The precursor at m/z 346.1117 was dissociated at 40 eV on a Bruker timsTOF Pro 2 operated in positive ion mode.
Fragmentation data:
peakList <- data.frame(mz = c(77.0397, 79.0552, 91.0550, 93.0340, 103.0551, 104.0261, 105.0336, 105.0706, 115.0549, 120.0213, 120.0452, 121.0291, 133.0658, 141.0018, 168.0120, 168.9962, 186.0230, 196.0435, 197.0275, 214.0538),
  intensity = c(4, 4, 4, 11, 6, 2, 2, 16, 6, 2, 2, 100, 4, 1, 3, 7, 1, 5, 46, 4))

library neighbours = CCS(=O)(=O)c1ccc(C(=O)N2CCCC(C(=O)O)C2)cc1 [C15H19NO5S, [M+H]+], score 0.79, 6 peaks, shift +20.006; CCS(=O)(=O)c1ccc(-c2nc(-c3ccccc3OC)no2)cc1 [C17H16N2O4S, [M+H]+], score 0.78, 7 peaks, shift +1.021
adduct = [M+H]+
formula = C18H19NO4S
precursor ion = C18H20NO4S+
rdbe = 10
smiles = CCS(=O)(=O)c1ccc(C(=O)NC2(c3ccccc3)COC2)cc1
